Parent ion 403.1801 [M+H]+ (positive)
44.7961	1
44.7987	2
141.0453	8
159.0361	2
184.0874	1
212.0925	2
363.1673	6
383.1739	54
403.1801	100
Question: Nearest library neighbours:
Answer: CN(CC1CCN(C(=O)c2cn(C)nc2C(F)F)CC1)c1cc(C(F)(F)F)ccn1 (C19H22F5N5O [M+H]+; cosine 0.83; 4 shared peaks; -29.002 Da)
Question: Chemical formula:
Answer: C18H20F2N8O
Question: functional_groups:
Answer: amide, pyrrolidine, imidazole, pyrazole, pyrimidine
Question: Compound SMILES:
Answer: n1c(C(F)F)c(C(=O)N2CC3CN(c4ncnc5c4ncn5C)CC3C2)cn1C
Question: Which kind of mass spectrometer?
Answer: Orbitrap ID-X
Question: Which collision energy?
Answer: 20% (normalized)
